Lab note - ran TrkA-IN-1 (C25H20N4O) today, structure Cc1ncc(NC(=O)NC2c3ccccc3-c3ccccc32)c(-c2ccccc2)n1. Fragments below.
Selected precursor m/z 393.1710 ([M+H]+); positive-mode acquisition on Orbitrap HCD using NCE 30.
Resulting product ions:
+ (<5%):
393.1710 [C25H21N4O+]
++ (5-30%):
165.0701 [C13H9+], 186.1028 [C11H12N3+]
+++ (>30%):
212.0821 [C12H10N3O+]
